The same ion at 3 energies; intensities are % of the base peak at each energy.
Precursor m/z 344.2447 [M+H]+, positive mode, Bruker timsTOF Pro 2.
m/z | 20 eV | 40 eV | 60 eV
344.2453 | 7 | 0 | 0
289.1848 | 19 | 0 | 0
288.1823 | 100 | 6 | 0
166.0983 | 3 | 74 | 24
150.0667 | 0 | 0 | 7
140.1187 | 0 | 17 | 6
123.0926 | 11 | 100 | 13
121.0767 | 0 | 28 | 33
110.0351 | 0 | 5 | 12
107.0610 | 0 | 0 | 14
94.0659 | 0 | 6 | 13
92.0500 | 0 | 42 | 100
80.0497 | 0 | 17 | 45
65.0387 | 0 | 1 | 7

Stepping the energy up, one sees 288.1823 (C15H22N5O+) lose its lead to 92.0500 (C6H6N+).
Formula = C19H29N5O
Name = 3-(1,3-di-tert-butyl-1H-pyrazol-5-yl)-1-methyl-1-[(pyridin-4-yl)methyl]urea
Smiles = CC(C)(C)n1nc(C(C)(C)C)cc1NC(=O)N(C)Cc1ccncc1
